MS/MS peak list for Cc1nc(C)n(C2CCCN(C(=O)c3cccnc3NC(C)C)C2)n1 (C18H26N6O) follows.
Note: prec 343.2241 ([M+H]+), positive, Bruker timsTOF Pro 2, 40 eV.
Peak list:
{84.0811, 40} C5H10N+; {93.0451, 35} C5H5N2+; {121.0402, 221} C6H5N2O+
{123.0559, 27} C6H7N2O+; {145.0767, 999} C9H9N2+; {163.0872, 762} C9H11N2O+
CCS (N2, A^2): 183.4
